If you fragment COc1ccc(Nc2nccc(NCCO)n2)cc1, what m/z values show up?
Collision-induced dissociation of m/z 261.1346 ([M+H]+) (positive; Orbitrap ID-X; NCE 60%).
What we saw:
m/z;Relative intensity;assignment
44.0495;24;C2H6N+
69.0446;100;
70.0287;34;
95.0604;15;
113.0710;22;
122.0601;24;C7H8NO+
149.0711;15;
157.0636;53;C9H7N3+
174.0904;12;
175.0869;12;
185.0588;33;
199.0981;12;C11H11N4+
200.0821;22;C11H10N3O+
201.0769;11;C10H9N4O+
215.0933;20;C11H11N4O+
217.1089;42;C11H13N4O+
218.1168;15;
243.1246;13;C13H15N4O+
245.1038;14;C12H13N4O2+
261.1350;14;C13H17N4O2+
